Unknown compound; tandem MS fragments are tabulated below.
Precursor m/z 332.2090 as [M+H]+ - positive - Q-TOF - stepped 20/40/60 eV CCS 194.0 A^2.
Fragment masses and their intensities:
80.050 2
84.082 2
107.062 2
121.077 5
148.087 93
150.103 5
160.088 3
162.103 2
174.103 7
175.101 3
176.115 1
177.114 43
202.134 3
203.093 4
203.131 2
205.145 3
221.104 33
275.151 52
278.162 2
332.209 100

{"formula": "C17H25N5O2", "smiles": "c1(N2CCN(C)CC2)ncc2c(n1)CCN(C(=O)OC1CCC1)C2"}
